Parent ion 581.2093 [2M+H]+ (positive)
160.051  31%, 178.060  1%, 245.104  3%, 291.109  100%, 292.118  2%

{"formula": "C13H14N4O4", "fragments": "245.104 C12H13N4O2+, 160.051 C8H6N3O+", "groups": "carboxylic acid; amide; benzene ring; morpholine", "name": "4-(1-methyl-1H-1,2,3-benzotriazole-5-carbonyl)morpholine-2-carboxylic acid", "smiles": "Cn1nnc2cc(C(=O)N3CCOC(C(=O)O)C3)ccc21", "instrument": "Bruker timsTOF Pro 2", "collision_energy": "40 eV", "ccs": "221.9"}
